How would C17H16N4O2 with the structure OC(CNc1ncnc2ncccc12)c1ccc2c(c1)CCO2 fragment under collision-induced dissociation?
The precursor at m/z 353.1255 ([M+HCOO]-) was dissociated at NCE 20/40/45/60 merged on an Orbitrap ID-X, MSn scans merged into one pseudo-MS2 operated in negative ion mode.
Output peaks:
# >30%
159.067
# 5-30%
116.025; 130.041; 132.057; 143.036; 307.120
# <5%
65.014; 103.030
